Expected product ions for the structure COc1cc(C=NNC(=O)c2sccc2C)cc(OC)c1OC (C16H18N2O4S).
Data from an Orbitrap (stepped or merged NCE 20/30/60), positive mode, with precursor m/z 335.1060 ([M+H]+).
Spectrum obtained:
53.0383 5
79.0539 6
81.0331 8
95.0488 6
96.0566 4
97.0103 4
99.0260 8
109.0645 3
122.0359 4
124.0516 6
125.0053 100
139.0751 4
142.0319 5
151.0388 3
152.0466 10
167.0702 12
185.0807 9
194.0810 22
237.0868 7
335.1058 48
